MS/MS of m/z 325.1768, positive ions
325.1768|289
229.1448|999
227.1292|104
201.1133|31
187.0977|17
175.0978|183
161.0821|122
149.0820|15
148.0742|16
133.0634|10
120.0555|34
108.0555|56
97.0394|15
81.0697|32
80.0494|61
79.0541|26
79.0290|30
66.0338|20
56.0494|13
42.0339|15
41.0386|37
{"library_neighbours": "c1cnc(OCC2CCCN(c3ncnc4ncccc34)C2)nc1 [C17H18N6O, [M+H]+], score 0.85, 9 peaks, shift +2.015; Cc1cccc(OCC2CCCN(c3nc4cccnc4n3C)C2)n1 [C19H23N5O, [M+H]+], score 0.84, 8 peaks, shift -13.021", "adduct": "[M+H]+", "formula": "C17H20N6O", "fragments": "229.1448 C13H17N4+; 227.1292 C13H15N4+; 175.0978 C9H11N4+; 161.0821 C8H9N4+; 120.0555 C6H6N3+; 81.0697 C6H9+; 80.0494 C5H6N+; 41.0386 C3H5+", "smiles": "Cc1cc(N2CCCC(COc3ncccn3)C2)n2nccc2n1", "name": "2-[(1-{5-methylpyrazolo[1,5-a]pyrimidin-7-yl}piperidin-3-yl)methoxy]pyrimidine", "instrument": "Orbitrap ID-X, MSn scans merged into one pseudo-MS2", "collision_energy": "stepped or merged NCE 20/30/40/60"}
